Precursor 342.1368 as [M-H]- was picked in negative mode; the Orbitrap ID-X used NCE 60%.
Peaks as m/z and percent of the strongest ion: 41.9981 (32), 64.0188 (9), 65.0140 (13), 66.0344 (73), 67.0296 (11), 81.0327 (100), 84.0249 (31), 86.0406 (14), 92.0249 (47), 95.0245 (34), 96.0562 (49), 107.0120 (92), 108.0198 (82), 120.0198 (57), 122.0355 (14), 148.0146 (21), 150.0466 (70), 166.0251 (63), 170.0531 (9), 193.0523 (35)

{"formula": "C14H19F2N5O3", "smiles": "O=C(Cn1cc(NC(=O)N2CCC(F)(F)C2)cn1)N1CCOCC1"}
